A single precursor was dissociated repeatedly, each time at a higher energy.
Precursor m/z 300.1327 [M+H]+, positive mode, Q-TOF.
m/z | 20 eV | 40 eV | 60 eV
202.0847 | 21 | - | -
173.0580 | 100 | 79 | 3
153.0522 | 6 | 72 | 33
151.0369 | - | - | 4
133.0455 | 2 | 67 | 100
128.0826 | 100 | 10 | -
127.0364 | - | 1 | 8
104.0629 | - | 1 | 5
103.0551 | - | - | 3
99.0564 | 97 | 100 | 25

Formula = C14H16F3N3O
Smiles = CCc1nnc(CNC(C)c2ccc(C(F)(F)F)cc2)o1
